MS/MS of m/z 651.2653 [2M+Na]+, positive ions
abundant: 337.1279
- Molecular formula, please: C16H18N4O3
- Assigned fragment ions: 337.1279 C16H18N4NaO3+
- Instrument: Bruker timsTOF Pro 2
- Collision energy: 60 eV
- CCS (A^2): 242.0
